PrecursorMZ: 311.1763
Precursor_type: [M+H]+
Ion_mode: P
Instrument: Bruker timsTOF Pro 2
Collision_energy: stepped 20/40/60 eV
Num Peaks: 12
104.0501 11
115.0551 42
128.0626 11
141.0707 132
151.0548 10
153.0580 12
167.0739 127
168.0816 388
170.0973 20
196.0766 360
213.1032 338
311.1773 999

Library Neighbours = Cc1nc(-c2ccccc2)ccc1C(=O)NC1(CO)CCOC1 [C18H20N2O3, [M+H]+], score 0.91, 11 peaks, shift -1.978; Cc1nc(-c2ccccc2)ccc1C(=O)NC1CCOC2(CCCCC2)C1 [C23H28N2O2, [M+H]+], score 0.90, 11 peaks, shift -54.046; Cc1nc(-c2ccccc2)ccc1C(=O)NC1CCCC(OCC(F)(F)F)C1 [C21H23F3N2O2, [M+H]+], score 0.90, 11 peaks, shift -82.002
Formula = C19H22N2O2
Smiles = Cc1nc(-c2ccccc2)ccc1C(=O)NC1(CO)CCCC1
